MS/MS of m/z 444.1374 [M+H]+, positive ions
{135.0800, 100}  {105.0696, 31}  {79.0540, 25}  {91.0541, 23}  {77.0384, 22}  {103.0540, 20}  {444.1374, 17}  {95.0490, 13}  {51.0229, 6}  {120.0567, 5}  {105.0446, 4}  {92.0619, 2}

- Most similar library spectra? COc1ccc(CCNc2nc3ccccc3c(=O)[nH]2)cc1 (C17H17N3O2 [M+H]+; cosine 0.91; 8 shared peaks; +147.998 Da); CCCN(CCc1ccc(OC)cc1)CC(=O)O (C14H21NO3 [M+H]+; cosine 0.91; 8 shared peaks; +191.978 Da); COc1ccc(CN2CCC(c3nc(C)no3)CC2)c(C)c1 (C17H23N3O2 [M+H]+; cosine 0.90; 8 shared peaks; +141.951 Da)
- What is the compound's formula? C25H21N3O3S
- What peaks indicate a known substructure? 91.0541 = benzyl/tropylium; 77.0384 = phenyl
- What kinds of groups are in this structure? methoxy; benzene ring; pyridine; thiophene; pyrimidine
- Compound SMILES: COc1ccc(CCn2c(-c3cccs3)nc3c(c(=O)c4ccccc4n3C)c2=O)cc1
- Which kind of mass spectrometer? Orbitrap ID-X, MSn scans merged into one pseudo-MS2
- CE: NCE 20/30/40/60 merged
